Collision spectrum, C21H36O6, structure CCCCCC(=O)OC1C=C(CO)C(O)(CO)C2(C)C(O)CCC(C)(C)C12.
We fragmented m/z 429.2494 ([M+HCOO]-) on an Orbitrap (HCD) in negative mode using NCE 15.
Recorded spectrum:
peakList <- data.frame(mz = c(115.0759, 383.2414),
  int = c(100, 45))
